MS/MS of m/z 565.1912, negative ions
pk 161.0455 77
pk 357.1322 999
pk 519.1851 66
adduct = [M+HCOO]-
formula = C26H32O11
precursor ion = C27H33O13-
fragments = 519.1851 C26H31O11-; 357.1322 C20H21O6-; 161.0455 C6H9O5-
class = Lignans, neolignans and related compounds > Lignan glycosides
np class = Shikimates and Phenylpropanoids; Lignans
smiles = COc1cc(C2OCC3C(c4ccc(OC5OC(CO)C(O)C(O)C5O)c(OC)c4)OCC23)ccc1O
name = Symplocosin
reported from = Cistanche tubulosa, Cistanche phelypaea, Balanophora japonica, among others
instrument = Orbitrap ID-X
collision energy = NCE 15%
